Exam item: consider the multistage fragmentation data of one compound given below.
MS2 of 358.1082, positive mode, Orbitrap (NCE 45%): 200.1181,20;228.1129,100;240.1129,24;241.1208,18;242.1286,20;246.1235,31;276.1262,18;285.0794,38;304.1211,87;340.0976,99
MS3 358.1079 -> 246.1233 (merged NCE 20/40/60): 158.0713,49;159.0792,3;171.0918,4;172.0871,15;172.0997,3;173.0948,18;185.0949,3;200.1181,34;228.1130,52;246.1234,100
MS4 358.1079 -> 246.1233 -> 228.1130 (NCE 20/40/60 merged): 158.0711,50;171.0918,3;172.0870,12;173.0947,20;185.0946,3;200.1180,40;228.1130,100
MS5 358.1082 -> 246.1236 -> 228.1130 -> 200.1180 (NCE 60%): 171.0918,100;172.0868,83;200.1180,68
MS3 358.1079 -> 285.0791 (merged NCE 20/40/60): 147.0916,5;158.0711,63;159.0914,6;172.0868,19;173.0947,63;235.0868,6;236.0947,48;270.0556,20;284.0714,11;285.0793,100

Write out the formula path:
C16H22Cl2N3O2+ -(C3H6Cl2)-> C13H16N3O2+ -(H2O)-> C13H14N3O+ -(CO)-> C12H14N3+
C16H22Cl2N3O2+ -(ClH8NO)-> C16H14ClN2O+
- By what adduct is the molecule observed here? [M+H]+
- Determine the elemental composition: C16H21Cl2N3O2
- Propose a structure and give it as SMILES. Cn1c(CCCC(=O)O)nc2cc(N(CCCl)CCCl)ccc21
- Can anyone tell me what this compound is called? Bendamustine
